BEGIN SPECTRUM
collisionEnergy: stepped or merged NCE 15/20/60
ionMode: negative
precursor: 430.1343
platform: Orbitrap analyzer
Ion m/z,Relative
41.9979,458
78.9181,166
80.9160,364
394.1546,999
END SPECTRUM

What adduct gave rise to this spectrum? [M+Cl]-
Possible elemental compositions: C22H22FN3O3 (+1.0 ppm), C12H20F3N9O3 (+2.0 ppm), C18H26F4NO2P (+3.0 ppm), C17H23ClFN7O (+3.1 ppm); 50 CHNOPSFCl formulas within 5 ppm
Provide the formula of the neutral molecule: C22H22FN3O3
Major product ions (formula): 41.9979 CNO-
Loss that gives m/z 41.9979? C21H22ClFN2O2
Best-matching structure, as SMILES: Cc1ccc(CN2C(=O)NC3(CCCN(C(=O)c4cccc(F)c4)C3)C2=O)cc1
